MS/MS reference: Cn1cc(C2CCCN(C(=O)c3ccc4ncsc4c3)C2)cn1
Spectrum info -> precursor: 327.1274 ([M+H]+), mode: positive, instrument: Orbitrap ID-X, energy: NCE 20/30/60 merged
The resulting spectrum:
strong (>30%) at m/z 121.0645,162.0005,327.1272.
medium (5-30%) at m/z 95.0599,134.0053,152.0158,156.9847.
